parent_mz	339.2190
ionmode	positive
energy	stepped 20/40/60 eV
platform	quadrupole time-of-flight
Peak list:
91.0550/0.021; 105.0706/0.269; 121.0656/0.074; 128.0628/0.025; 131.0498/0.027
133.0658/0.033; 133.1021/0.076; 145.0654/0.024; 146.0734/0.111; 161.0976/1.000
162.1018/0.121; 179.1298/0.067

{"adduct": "[M+H]+", "formula": "C20H26N4O", "smiles": "Cc1ccc2c(c1)C(NC1CCN(c3ncccn3)CC1)CCCO2", "name": "N-(7-methyl-2,3,4,5-tetrahydro-1-benzoxepin-5-yl)-1-(pyrimidin-2-yl)piperidin-4-amine"}
